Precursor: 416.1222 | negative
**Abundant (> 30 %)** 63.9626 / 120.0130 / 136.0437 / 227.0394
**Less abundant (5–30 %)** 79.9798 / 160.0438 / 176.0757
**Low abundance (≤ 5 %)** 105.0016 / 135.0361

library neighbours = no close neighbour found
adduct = [M-H]-
neutral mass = 417.1293
candidate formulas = C19H23N5O2S2 (+0.4 ppm), C14H27Cl2FN5O2P (+7.5 ppm), C16H25ClN5O4P (-9.1 ppm); 178 CHNOPSFCl formulas within 10 ppm
formula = C19H23N5O2S2
fragments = 227.0394 C11H7N4S-; 176.0757 C7H14NO2S-; 160.0438 C6H10NO2S-; 136.0437 C4H10NO2S-; 120.0130 C3H6NO2S-; 105.0016 C3H5O2S-; 79.9798 H2NO2S-; 63.9626 O2S-
smiles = CC(C)(C)NS(=O)(=O)C1(CNc2nc(-c3ccccn3)nc3sccc23)CC1
instrument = Bruker timsTOF Pro 2
collision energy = 60 eV
ccs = 201.1
